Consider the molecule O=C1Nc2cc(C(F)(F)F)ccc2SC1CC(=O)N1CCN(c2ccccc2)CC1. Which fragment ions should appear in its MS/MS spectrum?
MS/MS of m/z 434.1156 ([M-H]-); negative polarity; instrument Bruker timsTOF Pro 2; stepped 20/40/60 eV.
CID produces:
181.989: 8 / 191.003: 6 / 192.010: 20 / 201.995: 55 / 216.010: 5 / 228.011: 14 / 388.110: 5 / 434.117: 100
